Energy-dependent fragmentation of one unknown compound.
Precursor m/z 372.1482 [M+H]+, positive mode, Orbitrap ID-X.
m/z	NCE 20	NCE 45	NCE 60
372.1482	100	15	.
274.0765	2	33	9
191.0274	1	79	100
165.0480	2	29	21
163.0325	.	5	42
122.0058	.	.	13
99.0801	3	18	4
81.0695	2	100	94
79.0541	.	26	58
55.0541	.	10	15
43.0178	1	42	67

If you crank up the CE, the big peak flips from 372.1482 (C18H22N5O2S+) to 191.0274 (C9H7N2OS+).
1. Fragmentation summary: 274.0765 C12H12N5OS+; 191.0274 C9H7N2OS+; 165.0480 C8H9N2S+; 163.0325 C8H7N2S+; 99.0801 C6H11O+; 81.0695 C6H9+; 79.0541 C6H7+; 55.0541 C4H7+
2. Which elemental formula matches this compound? C18H21N5O2S
3. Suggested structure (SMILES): Cc1nc(-n2cccc2)sc1C(=O)Nc1cnn(CC2CCCCO2)c1
